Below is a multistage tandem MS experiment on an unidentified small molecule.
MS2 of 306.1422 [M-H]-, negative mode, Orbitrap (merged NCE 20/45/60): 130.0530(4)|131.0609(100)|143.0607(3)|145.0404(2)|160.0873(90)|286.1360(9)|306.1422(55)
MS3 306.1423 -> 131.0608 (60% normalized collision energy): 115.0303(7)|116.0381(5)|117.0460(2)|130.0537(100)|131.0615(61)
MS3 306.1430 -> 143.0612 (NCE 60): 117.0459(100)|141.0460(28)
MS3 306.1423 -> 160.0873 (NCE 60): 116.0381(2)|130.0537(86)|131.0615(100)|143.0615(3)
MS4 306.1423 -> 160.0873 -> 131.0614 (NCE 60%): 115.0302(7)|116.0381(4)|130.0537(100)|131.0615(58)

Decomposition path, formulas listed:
C16H18F2N3O- -(C8H11F2NO)-> C8H7N2-
C16H18F2N3O- -(C7H11F2NO)-> C9H7N2-
C16H18F2N3O- -(C7H8F2O)-> C9H10N3- -(CH3N)-> C8H7N2-
FORMULA	C16H19F2N3O
SMILES	O=C(NCCc1nc2ccccc2[nH]1)C1CCCC(F)(F)C1
